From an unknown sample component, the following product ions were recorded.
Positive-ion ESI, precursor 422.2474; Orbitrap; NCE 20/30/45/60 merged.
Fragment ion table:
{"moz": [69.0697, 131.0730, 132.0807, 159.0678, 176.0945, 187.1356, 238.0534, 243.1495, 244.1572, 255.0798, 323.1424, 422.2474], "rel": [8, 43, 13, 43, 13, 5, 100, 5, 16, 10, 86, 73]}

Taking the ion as [M+H]+, the neutral mass is 422.2474 - 1.0073 = 421.2401 Da.
Accurate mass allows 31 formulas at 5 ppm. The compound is C22H35N3O3S (+0.5 ppm, 7 rings plus double bonds).
With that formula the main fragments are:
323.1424 C16H23N2O3S+, loss of C6H13N
244.1572 C15H20N2O+, loss of C7H16NO2S
238.0534 C11H12NO3S+, loss of C11H24N2
159.0678 C10H9NO+, loss of C12H27N2O2S
131.0730 C9H9N+, loss of C13H27N2O3S
It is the C22H35N3O3S compound drawn as CC1CCN(C(CNC(=O)c2ccc3c(c2)CCCN3S(C)(=O)=O)C(C)C)CC1.
